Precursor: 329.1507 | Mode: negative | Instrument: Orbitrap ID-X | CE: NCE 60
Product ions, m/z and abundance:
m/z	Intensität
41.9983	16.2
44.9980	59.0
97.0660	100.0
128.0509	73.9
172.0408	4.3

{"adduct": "[M+HCOO]-", "formula": "C17H20N2O2", "smiles": "O=C(NCC1(CO)CCCC1)c1ccnc2ccccc12"}
